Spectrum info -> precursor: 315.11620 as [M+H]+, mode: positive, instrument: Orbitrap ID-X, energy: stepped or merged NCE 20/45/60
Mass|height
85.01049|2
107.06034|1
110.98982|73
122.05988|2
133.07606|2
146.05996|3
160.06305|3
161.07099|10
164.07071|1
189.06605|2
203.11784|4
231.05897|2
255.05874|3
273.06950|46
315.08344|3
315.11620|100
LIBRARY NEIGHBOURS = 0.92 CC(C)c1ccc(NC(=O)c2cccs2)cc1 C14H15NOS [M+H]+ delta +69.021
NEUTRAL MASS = 314.1089
CANDIDATE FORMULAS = C17H18N2O2S (+0.1 ppm), C12H21F3N2S2 (-2.9 ppm), C14H19FN2O3S (-3.6 ppm), C12H13F3N6O (-4.4 ppm), C19H19ClO2 (+5.0 ppm); 25 CHNOPSFCl formulas within 5 ppm
FORMULA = C17H18N2O2S
SMILES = CCCN1C(=O)CCc2cc(NC(=O)c3cccs3)ccc21
